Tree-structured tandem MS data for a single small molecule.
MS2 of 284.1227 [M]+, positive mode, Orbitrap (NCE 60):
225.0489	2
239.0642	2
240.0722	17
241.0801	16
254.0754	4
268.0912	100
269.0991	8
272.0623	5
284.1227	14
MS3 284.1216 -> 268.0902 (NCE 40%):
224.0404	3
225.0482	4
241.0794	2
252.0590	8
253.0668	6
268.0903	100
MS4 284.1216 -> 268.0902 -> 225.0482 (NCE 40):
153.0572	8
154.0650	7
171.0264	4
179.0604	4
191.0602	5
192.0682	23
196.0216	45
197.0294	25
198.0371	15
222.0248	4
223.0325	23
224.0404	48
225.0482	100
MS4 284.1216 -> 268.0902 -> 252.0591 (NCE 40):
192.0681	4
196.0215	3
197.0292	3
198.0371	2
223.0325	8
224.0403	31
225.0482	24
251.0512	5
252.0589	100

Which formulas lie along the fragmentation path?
C16H18N3S+ -(CH4)-> C15H14N3S+ -(C2H5N)-> C13H9N2S+
C16H18N3S+ -(CH4)-> C15H14N3S+ -(CH4)-> C14H10N3S+
Formula	C16H18N3S+
Class	Organoheterocyclic compounds > Benzothiazines
Smiles	CN(C)c1ccc2nc3ccc(=[N+](C)C)cc-3sc2c1
Name	3-N,3-N,7-N,7-N-tetramethylphenothiazin-5-ium-3,7-diamine
